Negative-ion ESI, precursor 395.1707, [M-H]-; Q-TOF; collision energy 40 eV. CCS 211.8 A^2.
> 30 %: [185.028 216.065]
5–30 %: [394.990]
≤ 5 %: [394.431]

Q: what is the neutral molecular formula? C19H23F3N4O2
Formula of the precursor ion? C19H22F3N4O2-
Compound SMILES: O=C(NCC1(N2CCCC2)CCOCC1)c1ccc2nc(C(F)(F)F)cn2c1
